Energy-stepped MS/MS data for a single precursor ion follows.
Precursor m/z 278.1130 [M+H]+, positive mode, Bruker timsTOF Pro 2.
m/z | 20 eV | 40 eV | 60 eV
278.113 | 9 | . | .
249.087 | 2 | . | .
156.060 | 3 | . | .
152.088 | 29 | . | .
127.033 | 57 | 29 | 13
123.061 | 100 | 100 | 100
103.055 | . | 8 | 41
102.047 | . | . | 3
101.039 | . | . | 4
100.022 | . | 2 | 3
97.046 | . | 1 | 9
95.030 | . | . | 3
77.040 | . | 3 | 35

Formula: C14H16FN3S
Smiles: Fc1cc(CNCc2nnc(C3CC3)s2)ccc1C
